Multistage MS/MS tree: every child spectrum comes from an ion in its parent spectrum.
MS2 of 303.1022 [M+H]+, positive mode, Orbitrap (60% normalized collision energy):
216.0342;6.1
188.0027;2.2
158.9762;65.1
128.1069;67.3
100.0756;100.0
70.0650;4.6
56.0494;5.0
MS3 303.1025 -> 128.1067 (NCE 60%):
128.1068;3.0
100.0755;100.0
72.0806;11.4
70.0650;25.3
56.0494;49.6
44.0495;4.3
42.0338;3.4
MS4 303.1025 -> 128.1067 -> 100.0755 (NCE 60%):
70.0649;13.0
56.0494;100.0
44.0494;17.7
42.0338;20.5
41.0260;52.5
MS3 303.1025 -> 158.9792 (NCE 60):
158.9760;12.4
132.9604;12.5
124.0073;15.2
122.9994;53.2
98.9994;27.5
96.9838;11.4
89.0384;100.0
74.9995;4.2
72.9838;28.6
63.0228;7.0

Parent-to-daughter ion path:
C14H21Cl2N2O+ -(C7H7Cl2N)-> C7H14NO+ -(C2H4)-> C5H10NO+
1. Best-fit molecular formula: C14H20Cl2N2O
2. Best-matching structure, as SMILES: Clc1cccc(Cl)c1CNCCCN1CCOCC1
